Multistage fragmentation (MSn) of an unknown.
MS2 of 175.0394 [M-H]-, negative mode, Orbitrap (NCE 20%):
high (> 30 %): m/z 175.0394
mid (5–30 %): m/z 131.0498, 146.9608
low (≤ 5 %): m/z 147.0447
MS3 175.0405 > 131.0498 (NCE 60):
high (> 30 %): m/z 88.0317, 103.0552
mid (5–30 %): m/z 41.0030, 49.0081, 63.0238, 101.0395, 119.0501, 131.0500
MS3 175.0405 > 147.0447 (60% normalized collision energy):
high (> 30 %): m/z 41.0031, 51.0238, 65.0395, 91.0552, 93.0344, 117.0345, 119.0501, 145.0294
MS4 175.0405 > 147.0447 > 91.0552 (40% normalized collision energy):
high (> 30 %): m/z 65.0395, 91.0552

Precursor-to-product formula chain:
C10H7O3- -(CO2)-> C9H7O-
C10H7O3- -(CO)-> C9H7O2- -(C2O2)-> C7H7-
{"formula": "C10H8O3", "class": "Coumarins and derivatives / Hydroxycoumarins", "smiles": "Cc1cc(=O)oc2ccc(O)cc12", "name": "6-Hydroxy-4-methylcoumarin"}
